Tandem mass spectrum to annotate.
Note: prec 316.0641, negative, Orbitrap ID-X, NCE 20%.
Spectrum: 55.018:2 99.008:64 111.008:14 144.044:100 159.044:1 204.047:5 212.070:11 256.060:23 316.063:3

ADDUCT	[M-H]-
NEUTRAL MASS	317.0722
PRECURSOR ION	C16H14NO4S-
FRAGMENTS	256.060 C14H10NO4-; 144.044 C9H6NO-; 99.008 C4H3O3-
FORMULA	C16H15NO4S
RDBE	10
GROUPS	carboxylic acid, lactam, ketone, thioether, benzene ring
SMILES	O=C(O)CC1CC(C(=O)c2ccccc2)=C2SCCN2C1=O
